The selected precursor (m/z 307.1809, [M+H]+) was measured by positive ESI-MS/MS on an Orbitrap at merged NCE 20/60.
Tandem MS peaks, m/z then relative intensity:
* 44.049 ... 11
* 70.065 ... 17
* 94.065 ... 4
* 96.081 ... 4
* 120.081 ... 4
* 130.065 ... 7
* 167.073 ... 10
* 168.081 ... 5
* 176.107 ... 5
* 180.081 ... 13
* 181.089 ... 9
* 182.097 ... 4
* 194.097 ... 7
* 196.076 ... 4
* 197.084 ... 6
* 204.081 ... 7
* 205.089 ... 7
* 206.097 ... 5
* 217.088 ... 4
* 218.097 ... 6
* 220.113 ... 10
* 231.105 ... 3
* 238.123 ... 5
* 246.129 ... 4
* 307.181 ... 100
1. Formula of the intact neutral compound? C20H22N2O
2. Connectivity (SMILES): C=CC12CN(C)C3CC14C(=Nc1ccccc14)C1CC2C3CO1
3. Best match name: Koumine
4. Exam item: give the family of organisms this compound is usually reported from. Gelsemiaceae
